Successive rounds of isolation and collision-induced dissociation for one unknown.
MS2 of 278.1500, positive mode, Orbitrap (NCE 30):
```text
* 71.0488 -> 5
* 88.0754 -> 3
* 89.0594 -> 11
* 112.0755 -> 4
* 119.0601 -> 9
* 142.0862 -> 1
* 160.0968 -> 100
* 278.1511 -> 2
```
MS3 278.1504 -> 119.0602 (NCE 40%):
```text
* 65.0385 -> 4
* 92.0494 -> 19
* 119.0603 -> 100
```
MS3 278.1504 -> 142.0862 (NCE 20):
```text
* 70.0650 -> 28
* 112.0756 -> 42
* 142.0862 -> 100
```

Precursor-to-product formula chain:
C14H20N3O3+ -(C7H13NO3)-> C7H7N2+
C14H20N3O3+ -(C7H8N2O)-> C7H12NO2+
Question: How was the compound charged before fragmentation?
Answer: [M+H]+
Question: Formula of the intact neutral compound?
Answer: C14H19N3O3
Question: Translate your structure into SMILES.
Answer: CC(O)C(=O)NC(C)(CO)Cn1cnc2ccccc21
